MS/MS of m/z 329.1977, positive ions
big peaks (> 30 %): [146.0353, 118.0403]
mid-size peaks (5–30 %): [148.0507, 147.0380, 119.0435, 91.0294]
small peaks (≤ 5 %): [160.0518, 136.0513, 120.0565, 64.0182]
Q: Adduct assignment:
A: [M+H]+
Q: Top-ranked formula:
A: C18H24N4O2
Q: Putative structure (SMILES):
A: c1nn(C2CCCC2)c2ncc(C(=O)N(C)C3CC(OC)C3)cc12
Q: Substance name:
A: 1-cyclopentyl-N-methyl-N-[(1s,3s)-3-methoxycyclobutyl]-1H-pyrazolo[3,4-b]pyridine-5-carboxamide
Q: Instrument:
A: Bruker timsTOF Pro 2
Q: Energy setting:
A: 60 eV
Q: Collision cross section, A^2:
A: 187.1
